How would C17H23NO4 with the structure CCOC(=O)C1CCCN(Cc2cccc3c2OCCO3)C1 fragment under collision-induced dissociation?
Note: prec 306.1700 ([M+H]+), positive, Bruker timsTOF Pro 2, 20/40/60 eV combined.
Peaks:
strong (>30%): 149.060 [C9H9O2+] 306.171 [C17H24NO4+]
medium (5-30%): 77.039 [C6H5+] 105.034 [C7H5O+]
weak (<5%): 91.055 [C7H7+] 93.070 [C7H9+] 103.055 [C8H7+] 121.065 [C8H9O+]
CCS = 170.6
